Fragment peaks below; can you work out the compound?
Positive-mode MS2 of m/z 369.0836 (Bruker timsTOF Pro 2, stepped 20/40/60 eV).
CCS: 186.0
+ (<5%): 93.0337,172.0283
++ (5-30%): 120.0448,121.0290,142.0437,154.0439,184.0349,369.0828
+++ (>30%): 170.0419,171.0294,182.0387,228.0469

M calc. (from [M+H]+): 369.0836 - 1.0073 = 368.0763 Da
We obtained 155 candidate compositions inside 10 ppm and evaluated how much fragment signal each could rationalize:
C10H18ClN6O5P -0.4 ppm, 100%
C14H13FN4O7 -1.4 ppm, 100%
C15H14F2N4O3S +2.3 ppm, 100%
C20H11F3N2O2 -2.6 ppm, 100%
Fragment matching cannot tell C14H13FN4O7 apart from C15H14F2N4O3S; the correct formula is C15H14F2N4O3S (+2.3 ppm, RDBE 10).
Going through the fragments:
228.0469 C10H8F2NO3+, loss of C5H7N3S
182.0387 C7H8N3OS+, loss of C8H7F2NO2
170.0419 C8H6F2NO+, loss of C7H9N3O2S
154.0439 C6H8N3S+, loss of C9H7F2NO3
142.0437 C5H8N3S+, loss of C10H7F2NO3
121.0290 C7H5O2+, loss of C8H10F2N4OS
120.0448 C7H6NO+, loss of C8H9F2N3O2S
Each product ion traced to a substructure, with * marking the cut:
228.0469 *CC(=O)NC(=O)c1ccc(OC(F)F)cc1
182.0387 *C(=O)CSc1nncn1C1CC1
154.0439 *CSc1nncn1C1CC1
142.0437 *Sc1nncn1C1CC1
Match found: C15H14F2N4O3S / O=C(CSc1nncn1C1CC1)NC(=O)c1ccc(OC(F)F)cc1
